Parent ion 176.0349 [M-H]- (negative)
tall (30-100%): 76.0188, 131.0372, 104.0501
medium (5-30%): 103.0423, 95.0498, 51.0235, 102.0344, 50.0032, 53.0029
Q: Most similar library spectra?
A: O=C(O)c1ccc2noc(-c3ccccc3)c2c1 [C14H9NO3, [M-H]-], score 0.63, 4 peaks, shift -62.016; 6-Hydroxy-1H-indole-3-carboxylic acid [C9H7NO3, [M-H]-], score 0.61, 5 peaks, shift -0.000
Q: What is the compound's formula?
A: C9H7NO3
Q: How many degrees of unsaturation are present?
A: 7
Q: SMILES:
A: O=C(O)c1ccc(-c2ccco2)[nH]1
Q: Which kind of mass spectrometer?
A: Orbitrap ID-X
Q: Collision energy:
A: NCE 60%
